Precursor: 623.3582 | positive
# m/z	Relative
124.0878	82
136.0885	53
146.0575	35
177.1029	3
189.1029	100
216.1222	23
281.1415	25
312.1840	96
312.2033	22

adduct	[2M+H]+
formula	C17H21N5O
groups	lactam, pyridine, pyrimidine
smiles	Cc1cnc(NCC2CC(=O)N(C)C2c2ccncc2)nc1C
name	(4S,5R)-4-{[(4,5-dimethylpyrimidin-2-yl)amino]methyl}-1-methyl-5-(pyridin-4-yl)pyrrolidin-2-one
instrument	Bruker timsTOF Pro 2
collision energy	60 eV
ccs	254.9
